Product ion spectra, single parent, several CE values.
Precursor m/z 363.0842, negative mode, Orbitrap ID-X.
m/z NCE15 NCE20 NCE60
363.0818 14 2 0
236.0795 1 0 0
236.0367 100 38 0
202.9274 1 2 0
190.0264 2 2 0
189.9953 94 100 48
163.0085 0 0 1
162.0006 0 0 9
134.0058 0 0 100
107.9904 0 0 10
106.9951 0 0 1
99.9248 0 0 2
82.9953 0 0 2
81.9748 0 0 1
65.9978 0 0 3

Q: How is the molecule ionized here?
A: [M-H]-
Q: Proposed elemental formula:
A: C17H20N2O3S2
Q: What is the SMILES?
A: C1CCCC1NC(=S)Nc1scc(-c2ccco2)c1C(=O)OCC
